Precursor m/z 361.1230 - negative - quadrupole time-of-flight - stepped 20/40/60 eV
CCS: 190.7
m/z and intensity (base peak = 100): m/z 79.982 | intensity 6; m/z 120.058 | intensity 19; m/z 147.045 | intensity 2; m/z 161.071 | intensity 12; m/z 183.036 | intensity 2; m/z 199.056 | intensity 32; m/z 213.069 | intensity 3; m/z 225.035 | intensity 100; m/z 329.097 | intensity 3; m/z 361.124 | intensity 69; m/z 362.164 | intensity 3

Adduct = [M-H]-
Neutral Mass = 362.1300
Precursor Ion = C18H21N2O4S-
Fragments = 329.097 C17H17N2O3S-, 120.058 C8H8O-, 79.982 H2NO2S-
Neutral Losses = CH4O (methanol) to 329.097
Formula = C18H22N2O4S
Rdbe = 9
Groups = amide, methoxy, sulfonamide, benzene ring
Smiles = COc1ccc(C)cc1CC(=O)Nc1cc(S(N)(=O)=O)cc(C)c1C
